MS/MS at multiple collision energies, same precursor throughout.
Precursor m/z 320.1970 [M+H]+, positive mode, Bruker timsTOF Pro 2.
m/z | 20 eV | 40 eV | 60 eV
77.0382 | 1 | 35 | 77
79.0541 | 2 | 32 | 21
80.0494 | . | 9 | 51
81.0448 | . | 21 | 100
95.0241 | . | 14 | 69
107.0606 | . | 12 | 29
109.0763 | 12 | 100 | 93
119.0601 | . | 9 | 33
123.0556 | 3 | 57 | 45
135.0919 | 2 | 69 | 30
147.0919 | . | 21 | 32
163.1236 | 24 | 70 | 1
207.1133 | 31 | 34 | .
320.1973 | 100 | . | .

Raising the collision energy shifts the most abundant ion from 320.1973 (C17H26N3O3+) to 81.0448 (C4H5N2+).
Fragments	207.1133 C11H15N2O2+, 163.1236 C10H15N2+, 147.0919 C9H11N2+, 135.0919 C8H11N2+, 123.0556 C6H7N2O+, 119.0601 C7H7N2+, 109.0763 C6H9N2+, 107.0606 C6H7N2+
Formula	C17H25N3O3
Smiles	CCn1cc(C2OCCCC2C(=O)N2CC(O)(C3CC3)C2)cn1
